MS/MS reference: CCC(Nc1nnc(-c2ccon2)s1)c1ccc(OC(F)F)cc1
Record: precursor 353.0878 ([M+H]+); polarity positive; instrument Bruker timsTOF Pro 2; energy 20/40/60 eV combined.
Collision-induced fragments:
- abundant: 107.050 [C7H7O+] / 157.046 [C8H7F2O+] / 185.078 [C10H11F2O+]
- less abundant: 109.046 / 169.018 [C5H5N4OS+]
- low abundance: 77.039 [C6H5+] / 115.054 [C9H7+] / 117.071 / 135.081 [C9H11O+]
CCS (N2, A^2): 179.2
